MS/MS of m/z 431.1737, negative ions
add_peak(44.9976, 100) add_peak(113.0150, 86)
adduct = [M+HCOO]-
candidate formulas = C20H23FN4O3 (+0.2 ppm), C17H28Cl2N6 (+0.6 ppm), C12H27FN6O5S (+1.9 ppm), C23H30OS2 (+4.4 ppm), C10H24F2N10O2S (-4.5 ppm); 46 CHNOPSFCl formulas within 5 ppm
formula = C20H23FN4O3
smiles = COc1cccc(NC(=O)N2CC3CCCC3(COc3ncc(F)cn3)C2)c1
instrument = Orbitrap ID-X
collision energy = 60% (normalized)
